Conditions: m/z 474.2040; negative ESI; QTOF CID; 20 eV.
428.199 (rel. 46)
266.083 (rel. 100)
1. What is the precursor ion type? [M+HCOO]-
2. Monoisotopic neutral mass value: 429.2052
3. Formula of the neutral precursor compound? C26H27N3O3
4. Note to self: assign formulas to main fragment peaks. 428.199 C26H26N3O3-, 266.083 C16H12NO3-
5. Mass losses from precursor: CH2O2 (formic acid from the adduct) to 428.199
6. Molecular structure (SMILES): O=C(NCc1ccccc1)c1cccc(OCC(=O)N2CCN(c3ccccc3)CC2)c1
